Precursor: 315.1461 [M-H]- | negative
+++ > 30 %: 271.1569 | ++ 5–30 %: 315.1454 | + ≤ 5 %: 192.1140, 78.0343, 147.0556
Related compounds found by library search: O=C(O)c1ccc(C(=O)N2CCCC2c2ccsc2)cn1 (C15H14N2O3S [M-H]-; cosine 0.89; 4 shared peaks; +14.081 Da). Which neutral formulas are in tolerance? C16H20N4O3 (-0.5 ppm), C15H25ClN2O3 (-6.3 ppm), C9H25N4O6P (+7.0 ppm); 37 CHNOPSFCl formulas within 10 ppm. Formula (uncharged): C16H20N4O3. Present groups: carboxylic acid; amide; pyridine; pyrazole. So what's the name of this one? 6-{[1-(1,3,5-trimethyl-1H-pyrazol-4-yl)propan-2-yl]carbamoyl}pyridine-2-carboxylic acid. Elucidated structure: Cc1nn(C)c(C)c1CC(C)NC(=O)c1cccc(C(=O)O)n1. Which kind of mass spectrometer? Bruker timsTOF Pro 2. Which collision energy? 20/40/60 eV combined. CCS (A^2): 187.2.
